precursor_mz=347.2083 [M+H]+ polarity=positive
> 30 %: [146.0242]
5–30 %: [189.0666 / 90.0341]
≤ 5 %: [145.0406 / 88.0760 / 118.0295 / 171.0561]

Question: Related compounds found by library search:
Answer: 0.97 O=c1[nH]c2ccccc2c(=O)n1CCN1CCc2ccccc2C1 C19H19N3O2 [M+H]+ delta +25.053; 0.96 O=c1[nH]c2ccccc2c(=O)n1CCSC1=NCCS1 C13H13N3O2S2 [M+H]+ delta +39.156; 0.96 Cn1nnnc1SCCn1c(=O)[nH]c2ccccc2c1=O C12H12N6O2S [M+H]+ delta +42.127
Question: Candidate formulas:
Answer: C11H26N10OS (-0.4 ppm), C9H28FN8O3P (+1.2 ppm), C18H26N4O3 (+1.5 ppm); 28 CHNOPSFCl formulas within 10 ppm
Question: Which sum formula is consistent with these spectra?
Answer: C18H26N4O3
Question: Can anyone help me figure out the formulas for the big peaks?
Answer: 189.0666 C10H9N2O2+; 145.0406 C8H5N2O+
Question: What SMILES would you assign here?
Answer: CC1(C)CN(c2nc3ccccc3c(=O)n2CCO)CCN1CCO
Question: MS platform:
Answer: Bruker timsTOF Pro 2
Question: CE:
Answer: 60 eV
Question: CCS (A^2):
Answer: 182.0
